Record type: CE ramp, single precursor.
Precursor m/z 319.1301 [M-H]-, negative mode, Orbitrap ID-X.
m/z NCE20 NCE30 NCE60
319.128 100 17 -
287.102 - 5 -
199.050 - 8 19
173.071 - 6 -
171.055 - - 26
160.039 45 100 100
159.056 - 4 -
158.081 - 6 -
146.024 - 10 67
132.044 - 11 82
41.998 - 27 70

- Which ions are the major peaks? 160.039 C9H6NO2-, 41.998 CNO-
- Which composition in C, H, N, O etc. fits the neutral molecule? C16H20N2O5
- Compound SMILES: COCCC(C)(O)CNC(=O)CN1C(=O)c2ccccc2C1=O
